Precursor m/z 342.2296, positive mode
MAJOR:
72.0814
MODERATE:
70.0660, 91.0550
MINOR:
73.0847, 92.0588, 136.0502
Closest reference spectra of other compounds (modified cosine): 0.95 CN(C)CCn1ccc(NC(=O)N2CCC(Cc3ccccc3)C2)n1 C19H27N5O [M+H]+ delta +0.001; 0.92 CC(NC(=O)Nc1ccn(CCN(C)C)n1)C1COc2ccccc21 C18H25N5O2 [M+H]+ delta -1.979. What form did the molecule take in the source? [M+H]+. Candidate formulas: C19H27N5O (+2.2 ppm), C15H32FNO6 (+2.8 ppm), C19H35NS2 (+3.6 ppm), C13H29F2N5O3 (-4.5 ppm); 17 CHNOPSFCl formulas within 10 ppm. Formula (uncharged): C19H27N5O. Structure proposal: CN(C)CCn1ccc(NC(=O)NCC2CC(c3ccccc3)C2)n1. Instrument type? Bruker timsTOF Pro 2. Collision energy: 60 eV. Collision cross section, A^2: 184.8.
